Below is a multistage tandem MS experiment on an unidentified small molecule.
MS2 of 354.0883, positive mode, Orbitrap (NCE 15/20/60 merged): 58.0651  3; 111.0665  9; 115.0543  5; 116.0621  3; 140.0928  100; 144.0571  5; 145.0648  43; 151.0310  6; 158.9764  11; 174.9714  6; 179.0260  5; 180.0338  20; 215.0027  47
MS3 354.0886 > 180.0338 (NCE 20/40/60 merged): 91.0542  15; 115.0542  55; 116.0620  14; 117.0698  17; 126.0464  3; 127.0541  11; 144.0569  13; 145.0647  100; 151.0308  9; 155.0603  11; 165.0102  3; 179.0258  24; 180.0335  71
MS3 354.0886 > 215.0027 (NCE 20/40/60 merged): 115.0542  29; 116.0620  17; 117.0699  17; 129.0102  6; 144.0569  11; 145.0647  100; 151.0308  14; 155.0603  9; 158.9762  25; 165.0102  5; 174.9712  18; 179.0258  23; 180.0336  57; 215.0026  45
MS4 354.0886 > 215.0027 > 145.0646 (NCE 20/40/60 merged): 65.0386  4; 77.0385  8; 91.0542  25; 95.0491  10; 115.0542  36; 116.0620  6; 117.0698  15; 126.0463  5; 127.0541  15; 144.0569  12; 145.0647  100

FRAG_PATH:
C15H18Cl2N5O+ -(C5H9N5)-> C10H9Cl2O+ -(Cl2)-> C10H9O+
What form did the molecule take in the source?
[M+H]+
Which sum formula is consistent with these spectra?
C15H17Cl2N5O
Annotated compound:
8,9-dichloro-N-[(1-cyclopropyl-1H-1,2,3,4-tetrazol-5-yl)methyl]-2,3,4,5-tetrahydro-1-benzoxepin-5-amine
Proposed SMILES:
O1CCCC(NCc2nnnn2C2CC2)c2ccc(Cl)c(Cl)c21
